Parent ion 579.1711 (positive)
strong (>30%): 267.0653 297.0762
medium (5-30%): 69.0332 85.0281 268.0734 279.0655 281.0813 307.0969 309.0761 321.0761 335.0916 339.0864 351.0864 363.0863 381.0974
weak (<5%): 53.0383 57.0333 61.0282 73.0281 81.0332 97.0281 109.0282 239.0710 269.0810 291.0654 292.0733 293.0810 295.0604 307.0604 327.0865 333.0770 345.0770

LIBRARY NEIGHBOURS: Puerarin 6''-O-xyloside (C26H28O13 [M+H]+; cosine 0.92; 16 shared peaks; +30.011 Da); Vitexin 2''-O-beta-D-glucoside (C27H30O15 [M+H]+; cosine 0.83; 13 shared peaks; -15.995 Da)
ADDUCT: [M+H]+
FORMULA: C27H30O14
FRAGMENTS: 321.0761 C19H13O5+, 297.0762 C17H13O5+, 267.0653 C16H11O4+
CLASS: Phenylpropanoids and polyketides / Isoflavonoids
GROUPS: phenol, alcohol, glycoside, benzene ring
SMILES: c1cc(-c2coc3c(C4OC(CO)C(O)C(O)C4O)c(O)ccc3c2=O)ccc1OC1OC(CO)C(O)C(O)C1O
INSTRUMENT: Orbitrap ID-X
COLLISION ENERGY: 60% (normalized)
